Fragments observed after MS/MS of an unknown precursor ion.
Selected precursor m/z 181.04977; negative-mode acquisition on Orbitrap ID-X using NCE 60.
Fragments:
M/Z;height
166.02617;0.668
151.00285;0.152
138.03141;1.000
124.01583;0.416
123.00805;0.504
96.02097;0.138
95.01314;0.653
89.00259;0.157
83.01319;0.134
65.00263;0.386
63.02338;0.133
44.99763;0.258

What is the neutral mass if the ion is [M-H]-? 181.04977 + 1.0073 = 182.0570 Da.
Accurate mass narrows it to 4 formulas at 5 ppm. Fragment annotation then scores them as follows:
C4H11ClN4O2 0.0 ppm, 6%
C10H11FS +2.7 ppm, 3%
C7H12F2OS -3.5 ppm, 60%
C9H10O4 -4.7 ppm, 100%
m/z 95.01314 -> C5H3O2- (from C9H10O4); no match within C7H12F2OS.
Result: C9H10O4 explains the most MS/MS signal at -4.7 ppm, RDBE 5.
Fragment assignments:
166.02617 C8H6O4-, loss of a methyl radical (CH3)
151.00285 C7H3O4-, loss of C2H6
138.03141 C7H6O3-, loss of C2H3O
124.01583 C6H4O3-, loss of C3H5O
123.00805 C6H3O3-, loss of C3H6O
96.02097 C5H4O2-, loss of C4H5O2
95.01314 C5H3O2-, loss of C4H6O2
89.00259 C6HO-, loss of C3H8O3
63.02338 C5H3-, loss of C4H6O4
Fragment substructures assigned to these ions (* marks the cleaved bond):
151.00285 *Oc1cc(O)cc(O)c1C(*)=O
138.03141 *c1c(O)cc(O)cc1OC
124.01583 *Oc1cc(O)cc(O)c1*
123.00805 *Oc1cc(O)cc(O)c1*
Into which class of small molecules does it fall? Organic oxygen compounds / Organooxygen compounds
Output: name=1-(2,4-Dihydroxy-6-methoxyphenyl)ethan-1-one; formula=C9H10O4; smiles=COc1cc(O)cc(O)c1C(C)=O
